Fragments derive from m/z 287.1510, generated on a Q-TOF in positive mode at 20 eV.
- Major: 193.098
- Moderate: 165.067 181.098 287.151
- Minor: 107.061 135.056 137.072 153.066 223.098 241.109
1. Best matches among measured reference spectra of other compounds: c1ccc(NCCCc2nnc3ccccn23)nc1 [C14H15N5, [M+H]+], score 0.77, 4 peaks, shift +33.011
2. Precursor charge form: [M+H]+
3. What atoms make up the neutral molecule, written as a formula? C15H18N4O2
4. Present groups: ester, pyridine
5. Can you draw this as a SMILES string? c1ccnc(N(C)CCc2cnccn2)c1C(=O)OCC
6. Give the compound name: ethyl 2-{methyl[2-(pyrazin-2-yl)ethyl]amino}pyridine-3-carboxylate
